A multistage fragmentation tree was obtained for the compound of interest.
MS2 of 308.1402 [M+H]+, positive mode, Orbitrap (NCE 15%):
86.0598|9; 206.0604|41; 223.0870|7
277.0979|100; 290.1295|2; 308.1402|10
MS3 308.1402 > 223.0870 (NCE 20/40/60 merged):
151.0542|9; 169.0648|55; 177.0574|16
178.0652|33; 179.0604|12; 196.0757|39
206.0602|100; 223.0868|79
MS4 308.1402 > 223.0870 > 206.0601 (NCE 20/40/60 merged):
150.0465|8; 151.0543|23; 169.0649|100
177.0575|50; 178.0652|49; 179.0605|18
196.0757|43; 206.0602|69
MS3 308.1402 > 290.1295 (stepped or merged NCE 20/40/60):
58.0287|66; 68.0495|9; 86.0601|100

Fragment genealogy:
C18H18N3O2+ -(C4H7NO)-> C14H11N2O+ -(H3N)-> C14H8NO+
C18H18N3O2+ -(H2O)-> C18H16N3O+
Which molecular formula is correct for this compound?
C18H17N3O2
Output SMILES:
CNC(=O)CCNC(=O)c1ccccc1-c1ccccc1C#N
